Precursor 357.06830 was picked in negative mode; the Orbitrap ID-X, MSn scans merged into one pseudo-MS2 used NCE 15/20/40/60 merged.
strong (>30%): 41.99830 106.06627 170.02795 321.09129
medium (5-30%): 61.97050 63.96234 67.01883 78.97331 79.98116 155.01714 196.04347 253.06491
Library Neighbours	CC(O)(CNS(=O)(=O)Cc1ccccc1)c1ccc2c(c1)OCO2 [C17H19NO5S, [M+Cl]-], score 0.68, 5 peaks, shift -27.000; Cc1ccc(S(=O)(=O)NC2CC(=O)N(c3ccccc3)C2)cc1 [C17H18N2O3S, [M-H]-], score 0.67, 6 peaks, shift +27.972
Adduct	[M+Cl]-
Neutral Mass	322.0987
Formula	C15H18N2O4S
Precursor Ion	C15H18ClN2O4S-
Neutral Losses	ClH (hydrogen chloride) to 321.09129
Diagnostic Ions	41.99830 = cyanate
Groups	amide, sulfonamide, benzene ring, furan
Smiles	c1cc(C)ccc1S(=O)(=O)NCCCNC(=O)c1ccco1
